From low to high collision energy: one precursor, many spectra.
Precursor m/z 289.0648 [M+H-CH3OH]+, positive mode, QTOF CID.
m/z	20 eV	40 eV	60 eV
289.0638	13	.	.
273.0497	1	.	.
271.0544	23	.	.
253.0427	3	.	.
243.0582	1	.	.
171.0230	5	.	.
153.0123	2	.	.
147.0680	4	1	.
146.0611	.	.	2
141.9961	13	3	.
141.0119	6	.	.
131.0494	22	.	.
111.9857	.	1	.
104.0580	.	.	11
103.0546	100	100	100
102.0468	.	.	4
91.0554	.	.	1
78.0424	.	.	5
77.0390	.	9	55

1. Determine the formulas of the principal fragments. 271.0544 C14H11N2O2S+; 141.9961 C5H4NO2S+; 131.0494 C9H7O+; 103.0546 C8H7+; 77.0390 C6H5+
2. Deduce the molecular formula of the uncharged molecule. C15H16N2O4S
3. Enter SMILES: COC(C)(C(=O)NCc1nc(C(=O)O)cs1)c1ccccc1
